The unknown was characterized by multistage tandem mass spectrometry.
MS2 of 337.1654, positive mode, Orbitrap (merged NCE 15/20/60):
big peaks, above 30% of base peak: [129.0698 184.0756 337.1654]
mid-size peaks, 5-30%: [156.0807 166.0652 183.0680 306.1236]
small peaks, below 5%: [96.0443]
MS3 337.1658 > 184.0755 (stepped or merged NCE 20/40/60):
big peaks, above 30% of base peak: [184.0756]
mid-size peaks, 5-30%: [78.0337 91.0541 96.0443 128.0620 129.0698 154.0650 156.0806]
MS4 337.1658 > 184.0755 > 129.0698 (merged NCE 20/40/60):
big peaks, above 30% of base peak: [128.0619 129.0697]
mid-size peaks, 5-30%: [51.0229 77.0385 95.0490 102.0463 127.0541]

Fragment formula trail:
C19H21N4O2+ -(C7H11N3O)-> C12H10NO+ -(C2HNO)-> C10H9+
ADDUCT: [M+H]+
FORMULA: C19H20N4O2
SMILES: CCn1ccc(C(=O)N(C)Cc2cccnc2Oc2ccccc2)n1
NAME: 1-ETHYL-N-METHYL-N-[(2-PHENOXYPYRIDIN-3-YL)METHYL]-1H-PYRAZOLE-3-CARBOXAMIDE
